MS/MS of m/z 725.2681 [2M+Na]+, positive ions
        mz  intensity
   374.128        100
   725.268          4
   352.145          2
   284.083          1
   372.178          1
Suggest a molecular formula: C20H18FN3O2. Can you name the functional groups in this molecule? amide; benzene ring; pyridine; aryl fluoride. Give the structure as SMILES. O=C(c1coc(-c2cccnc2)n1)N(c1ccc(F)cc1)C1CCCC1. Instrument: Bruker timsTOF Pro 2. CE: 20/40/60 eV combined. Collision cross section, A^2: 271.4.
